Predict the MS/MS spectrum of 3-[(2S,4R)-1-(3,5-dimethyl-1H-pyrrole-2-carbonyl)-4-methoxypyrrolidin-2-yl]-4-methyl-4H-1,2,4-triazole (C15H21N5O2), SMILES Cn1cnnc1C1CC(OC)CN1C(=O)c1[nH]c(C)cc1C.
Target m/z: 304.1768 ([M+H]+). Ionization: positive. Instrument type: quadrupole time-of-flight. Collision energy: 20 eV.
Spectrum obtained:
- 183.125 | 1000 C8H15N4O+
- 122.061 | 280 C7H8NO+
- 84.056 | 275 C3H6N3+
- 100.076 | 207 C5H10NO+
- 304.178 | 46 C15H22N5O2+
